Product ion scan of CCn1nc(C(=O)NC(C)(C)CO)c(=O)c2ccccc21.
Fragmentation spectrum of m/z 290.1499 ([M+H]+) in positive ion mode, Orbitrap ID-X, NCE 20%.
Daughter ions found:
<peaks>
290.1504(366) <C15H20N3O3+>
272.1400(830) <C15H18N3O2+>
219.0767(1000)
218.0927(523) <C11H12N3O2+>
200.0819(348) <C11H10N3O+>
72.0805(286) <C4H10N+>
</peaks>
